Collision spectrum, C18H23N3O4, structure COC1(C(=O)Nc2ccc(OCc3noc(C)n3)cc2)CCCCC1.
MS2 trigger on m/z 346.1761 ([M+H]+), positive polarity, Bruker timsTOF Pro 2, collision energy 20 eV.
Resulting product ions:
dominant (30-100%): 314.151 [C17H20N3O3+] 204.077 [C10H10N3O2+] 272.140 [C15H18N3O2+] 286.156 [C16H20N3O2+] 232.073 [C11H10N3O3+]. intermediate (5-30%): 113.097 [C7H13O+] 206.093 [C10H12N3O2+] 190.062 [C9H8N3O2+] 164.083 [C8H10N3O+] 109.065 [C7H9O+] 273.139 231.114 162.067 [C8H8N3O+]. minor (0-5%): 81.070 [C6H9+] 255.113 346.177 [C18H24N3O4+] 147.056 [C8H7N2O+] 242.129 [C14H16N3O+] 163.051 123.056.
Collision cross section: 191.3
